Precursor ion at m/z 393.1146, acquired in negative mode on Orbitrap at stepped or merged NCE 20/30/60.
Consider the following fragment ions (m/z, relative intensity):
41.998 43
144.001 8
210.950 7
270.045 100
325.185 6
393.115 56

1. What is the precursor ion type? [M-H]-
2. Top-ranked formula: C18H20ClFN4O3
3. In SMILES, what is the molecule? O=C(NC1CC(=O)N(C2CC2)C1)NC1CCN(c2ccc(F)c(Cl)c2)C1=O
